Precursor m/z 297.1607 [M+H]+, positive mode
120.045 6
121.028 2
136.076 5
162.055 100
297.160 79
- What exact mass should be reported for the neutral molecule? 296.1525
- So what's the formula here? C18H20N2O2
- Peak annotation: 162.055 C9H8NO2+; 136.076 C8H10NO+; 120.045 C7H6NO+
- Annotation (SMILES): CC(=O)Nc1ccc(C(=O)NCCCc2ccccc2)cc1
- MS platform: Bruker timsTOF Pro 2
- Energy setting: 20 eV
- CCS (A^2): 171.6
